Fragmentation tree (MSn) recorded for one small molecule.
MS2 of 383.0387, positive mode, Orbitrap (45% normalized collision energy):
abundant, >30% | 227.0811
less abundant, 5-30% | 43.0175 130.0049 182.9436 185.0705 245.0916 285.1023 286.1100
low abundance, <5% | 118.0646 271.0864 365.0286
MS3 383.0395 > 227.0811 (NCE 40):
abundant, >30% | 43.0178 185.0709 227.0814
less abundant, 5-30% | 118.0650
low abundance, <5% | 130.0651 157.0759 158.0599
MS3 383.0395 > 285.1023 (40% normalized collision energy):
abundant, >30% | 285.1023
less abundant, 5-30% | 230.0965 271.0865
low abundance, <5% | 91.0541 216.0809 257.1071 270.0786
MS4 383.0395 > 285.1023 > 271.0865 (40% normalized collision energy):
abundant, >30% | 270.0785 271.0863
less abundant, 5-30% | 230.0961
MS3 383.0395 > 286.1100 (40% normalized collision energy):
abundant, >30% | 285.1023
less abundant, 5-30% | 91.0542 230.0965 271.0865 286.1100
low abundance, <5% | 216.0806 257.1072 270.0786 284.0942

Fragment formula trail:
C19H16BrN2O2+ -(C6H5Br)-> C13H11N2O2+
C19H16BrN2O2+ -(BrH3O)-> C19H13N2O+ -(CH2)-> C18H11N2O+
C19H16BrN2O2+ -(BrH2O)-> C19H14N2O+
{"adduct": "[M+H]+", "formula": "C19H15BrN2O2", "smiles": "CC(=O)c1nn(-c2cccc(C)c2)cc1C(=O)c1cccc(Br)c1", "name": "1-[4-(3-bromobenzoyl)-1-(3-methylphenyl)-1H-pyrazol-3-yl]ethanone"}
